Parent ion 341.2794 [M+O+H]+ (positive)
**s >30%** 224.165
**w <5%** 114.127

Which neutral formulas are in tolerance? C19H36N2O2 (-1.4 ppm), C12H33FN8O (+3.3 ppm), C17H35F3N2 (+6.1 ppm), C15H32N8 (+6.8 ppm). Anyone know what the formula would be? C19H36N2O2. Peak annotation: 224.165 C13H22NO2+; 114.127 C7H16N+. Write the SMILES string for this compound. CCCN(CCC)CCCC(=O)N1CCC2(CCOCC2)CC1. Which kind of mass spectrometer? Bruker timsTOF Pro 2. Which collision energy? 40 eV. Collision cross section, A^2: 192.5.
